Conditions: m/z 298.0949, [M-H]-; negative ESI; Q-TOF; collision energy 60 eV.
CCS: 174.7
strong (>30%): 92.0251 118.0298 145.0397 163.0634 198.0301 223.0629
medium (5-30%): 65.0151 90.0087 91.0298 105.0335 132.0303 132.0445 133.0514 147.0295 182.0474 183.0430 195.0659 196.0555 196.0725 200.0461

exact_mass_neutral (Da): 299.1018
Identify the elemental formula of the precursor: C14H12N5O3-
Note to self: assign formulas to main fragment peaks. 223.0629 C12H7N4O-; 163.0634 C7H7N4O-; 145.0397 C8H5N2O-; 92.0251 C4H2N3-; 90.0087 C4N3-
Determine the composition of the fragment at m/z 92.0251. C4H2N3-
Assign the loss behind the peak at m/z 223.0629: C2H5NO2
Composition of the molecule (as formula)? C14H13N5O3
RDBE: 11
Functional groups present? phenol; methoxy; aniline nitrogen; benzene ring; pyrimidine
Structural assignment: COCc1ncc(-c2noc(-c3cccc(O)c3)n2)c(N)n1
What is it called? 3-{3-[4-amino-2-(methoxymethyl)pyrimidin-5-yl]-1,2,4-oxadiazol-5-yl}phenol
